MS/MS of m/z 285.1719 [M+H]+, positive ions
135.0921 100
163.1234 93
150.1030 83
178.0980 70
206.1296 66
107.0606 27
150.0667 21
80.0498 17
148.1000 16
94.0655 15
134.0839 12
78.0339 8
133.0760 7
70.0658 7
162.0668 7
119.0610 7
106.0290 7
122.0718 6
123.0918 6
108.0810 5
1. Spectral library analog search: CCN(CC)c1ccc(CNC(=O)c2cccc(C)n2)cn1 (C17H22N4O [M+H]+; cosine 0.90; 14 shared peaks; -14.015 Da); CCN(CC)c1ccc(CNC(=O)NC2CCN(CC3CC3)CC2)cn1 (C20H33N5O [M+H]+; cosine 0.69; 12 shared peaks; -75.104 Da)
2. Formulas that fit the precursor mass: C13H21FN4O2 (-0.8 ppm), C16H20N4O (+3.2 ppm), C10H22F2N4O3 (-4.8 ppm), C8H24N6O3S (+5.5 ppm); 16 CHNOPSFCl formulas within 10 ppm
3. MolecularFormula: C16H20N4O
4. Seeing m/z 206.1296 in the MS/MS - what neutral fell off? C5H5N
5. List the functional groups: amide; pyridine
6. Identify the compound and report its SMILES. CCN(CC)c1ccc(CNC(=O)c2ccccn2)cn1
7. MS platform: Bruker timsTOF Pro 2
8. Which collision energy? 40 eV
9. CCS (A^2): 173.0
